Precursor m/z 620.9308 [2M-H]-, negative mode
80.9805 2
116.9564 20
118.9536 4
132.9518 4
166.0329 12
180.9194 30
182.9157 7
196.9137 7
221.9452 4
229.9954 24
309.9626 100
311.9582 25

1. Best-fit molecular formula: C9H10ClNO5S2
2. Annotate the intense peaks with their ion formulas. 229.9954 C8H8NO3S2-; 221.9452 C6H5ClNO2S2-; 180.9194 C4H2ClO2S2-; 116.9564 C4H2ClS-
3. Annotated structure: O=C(O)C1COCCN1S(=O)(=O)c1ccc(Cl)s1
4. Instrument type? Bruker timsTOF Pro 2
5. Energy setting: 20/40/60 eV combined
6. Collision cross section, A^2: 217.8
